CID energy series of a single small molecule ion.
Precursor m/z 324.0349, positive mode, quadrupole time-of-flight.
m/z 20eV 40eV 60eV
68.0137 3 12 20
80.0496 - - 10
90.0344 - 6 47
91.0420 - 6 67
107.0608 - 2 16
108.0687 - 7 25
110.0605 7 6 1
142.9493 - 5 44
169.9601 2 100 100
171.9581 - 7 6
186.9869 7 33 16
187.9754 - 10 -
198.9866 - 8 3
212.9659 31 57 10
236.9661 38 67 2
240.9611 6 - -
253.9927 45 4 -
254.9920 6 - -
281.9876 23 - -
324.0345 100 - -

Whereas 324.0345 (C13H15BrN3O2+) is the most intense fragment under gentle conditions, 169.9601 (C6H5BrN+) prevails under harsh ones.
Question: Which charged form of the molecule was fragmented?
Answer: [M+H]+
Question: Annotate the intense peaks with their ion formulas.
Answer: 281.9876 C10H9BrN3O2+, 253.9927 C9H9BrN3O+, 212.9659 C7H6BrN2O+, 186.9869 C6H8BrN2+, 169.9601 C6H5BrN+, 108.0687 C6H8N2+, 107.0608 C6H7N2+, 91.0420 C6H5N+
Question: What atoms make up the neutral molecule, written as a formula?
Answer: C13H14BrN3O2
Question: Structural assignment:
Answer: Cc1cnc(NC(=O)c2cc(C(C)C)no2)c(Br)c1
